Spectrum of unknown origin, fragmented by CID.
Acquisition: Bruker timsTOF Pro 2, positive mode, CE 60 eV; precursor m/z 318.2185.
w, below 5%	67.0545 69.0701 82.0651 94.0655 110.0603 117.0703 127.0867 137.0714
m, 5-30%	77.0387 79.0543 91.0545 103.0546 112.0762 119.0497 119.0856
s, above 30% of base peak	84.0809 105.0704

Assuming [M+H]+, what neutral mass results? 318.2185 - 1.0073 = 317.2112 Da.
Exam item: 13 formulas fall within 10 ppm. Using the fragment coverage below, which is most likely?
C11H27N9S +0.7 ppm, 87%
C18H27N3O2 +2.8 ppm, 100%
C11H24FN9O +7.7 ppm, 93%
C13H25F2N7 -8.6 ppm, 87%
C23H27N -9.9 ppm, 92%
Best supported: C18H27N3O2, mass error +2.8 ppm, RDBE 7.
Breaking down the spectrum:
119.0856 C9H11+, loss of C9H17N3O2
112.0762 C6H10NO+, loss of C12H18N2O
91.0545 C7H7+, loss of C11H21N3O2
84.0809 C5H10N+, loss of C13H18N2O2; tetrahydropyridinium (piperidine type)
79.0543 C6H7+, loss of C12H21N3O2
77.0387 C6H5+, loss of C12H23N3O2; phenyl
67.0545 C5H7+, loss of C13H21N3O2
Bond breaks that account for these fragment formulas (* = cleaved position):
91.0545 *c1ccccc1C
84.0809 *C1CCCN(*)C1
79.0543 *c1ccccc1*
77.0387 *c1ccccc1*
Pretty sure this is N3-[2-methyl-2-(2-methylphenyl)propyl]piperidine-1,3-dicarboxamide, C18H27N3O2, SMILES Cc1ccccc1C(C)(C)CNC(=O)C1CCCN(C(N)=O)C1.
